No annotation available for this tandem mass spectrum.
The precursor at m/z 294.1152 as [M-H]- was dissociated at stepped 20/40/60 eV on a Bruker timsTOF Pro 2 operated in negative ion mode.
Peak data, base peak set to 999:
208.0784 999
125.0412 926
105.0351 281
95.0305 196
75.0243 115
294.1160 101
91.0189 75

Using [M-H]-, the arithmetic 294.1152 + 1.0073 gives 295.1225 Da for M.
27 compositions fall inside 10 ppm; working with C15H18FNO4 (+1.7 ppm; RDBE 7).
Given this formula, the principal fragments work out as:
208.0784 C11H11FNO2-, loss of C4H6O2
125.0412 C7H6FO-, loss of C8H11NO3
105.0351 C7H5O-, loss of C8H12FNO3
95.0305 C6H4F-, loss of C9H13NO4
91.0189 C6H3O-, loss of C9H14FNO3
75.0243 C6H3-, loss of C9H14FNO4
Hence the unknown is c1cc(OC)c(F)c(C(=O)N(CC(C)C(=O)O)C2CC2)c1, corresponding to C15H18FNO4.
